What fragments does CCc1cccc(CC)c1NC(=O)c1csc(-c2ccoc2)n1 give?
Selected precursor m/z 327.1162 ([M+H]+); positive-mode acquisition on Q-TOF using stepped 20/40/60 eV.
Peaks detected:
intense: m/z 177.997 327.116
moderate: m/z 106.029 150.002 152.018 158.098 196.008
faint: m/z 122.007 143.074 309.107
CCS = 177.4
